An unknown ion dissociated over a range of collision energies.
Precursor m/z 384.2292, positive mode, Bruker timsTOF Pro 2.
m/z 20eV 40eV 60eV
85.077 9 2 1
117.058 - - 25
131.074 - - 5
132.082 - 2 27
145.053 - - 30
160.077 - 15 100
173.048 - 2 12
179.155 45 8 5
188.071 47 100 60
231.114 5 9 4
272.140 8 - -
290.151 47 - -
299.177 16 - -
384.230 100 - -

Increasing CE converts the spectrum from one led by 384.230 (C22H30N3O3+) to one led by 160.077 (C10H10NO+).
Ion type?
[M+H]+
What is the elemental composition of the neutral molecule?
C22H29N3O3
Report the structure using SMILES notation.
CC(=O)N1CCN(C(=O)c2ccc3c(c2)NC(=O)C3(C)C)CC12CCCCC2
Title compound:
6-{1-acetyl-1,4-diazaspiro[5.5]undecane-4-carbonyl}-3,3-dimethyl-2,3-dihydro-1H-indol-2-one
